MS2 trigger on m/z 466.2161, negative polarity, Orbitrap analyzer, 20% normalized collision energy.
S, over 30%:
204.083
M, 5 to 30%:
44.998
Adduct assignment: [M+HCOO]-. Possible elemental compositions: C22H29F2N3O3 (+0.5 ppm), C23H33FNO3P (-0.7 ppm), C17H27N9O4 (-1.7 ppm), C14H28FN9O5 (-4.4 ppm); 42 CHNOPSFCl formulas within 5 ppm. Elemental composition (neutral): C22H29F2N3O3. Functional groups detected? amide; lactam; tertiary amine; benzene ring; morpholine; aryl fluoride. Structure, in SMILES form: C1CCCC1(C(=O)NC1CC(=O)N(CCN2CCOCC2)C1)c1ccc(F)cc1F.
